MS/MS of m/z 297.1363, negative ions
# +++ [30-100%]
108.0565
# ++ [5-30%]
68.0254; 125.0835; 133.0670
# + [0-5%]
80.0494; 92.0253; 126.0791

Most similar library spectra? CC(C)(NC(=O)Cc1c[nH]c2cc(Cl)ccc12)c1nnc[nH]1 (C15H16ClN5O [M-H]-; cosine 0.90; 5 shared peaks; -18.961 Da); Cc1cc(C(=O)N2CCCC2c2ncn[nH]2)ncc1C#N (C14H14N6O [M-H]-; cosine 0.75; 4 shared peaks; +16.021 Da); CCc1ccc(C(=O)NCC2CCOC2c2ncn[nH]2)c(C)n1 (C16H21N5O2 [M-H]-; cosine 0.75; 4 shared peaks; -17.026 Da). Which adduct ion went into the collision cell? [M-H]-. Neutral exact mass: 298.1430. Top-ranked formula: C16H18N4O2. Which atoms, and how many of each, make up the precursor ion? C16H17N4O2-. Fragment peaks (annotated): 133.0670 C9H9O-, 125.0835 C5H9N4-, 108.0565 C5H6N3-, 68.0254 C2H2N3-. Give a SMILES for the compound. Cc1ccc2occ(CC(=O)NC(C)(C)c3nnc[nH]3)c2c1. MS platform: Bruker timsTOF Pro 2. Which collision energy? 60 eV. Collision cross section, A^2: 172.9.
